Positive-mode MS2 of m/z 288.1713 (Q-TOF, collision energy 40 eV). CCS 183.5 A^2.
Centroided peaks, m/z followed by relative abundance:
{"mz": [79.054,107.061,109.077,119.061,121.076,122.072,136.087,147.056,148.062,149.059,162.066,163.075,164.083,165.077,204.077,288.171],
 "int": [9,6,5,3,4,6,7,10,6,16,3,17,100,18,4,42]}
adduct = [M+H]+
formula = C16H21N3O2
smiles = Cn1c(=O)[nH]c2ccc(NC(=O)CCC3CCCC3)cc21
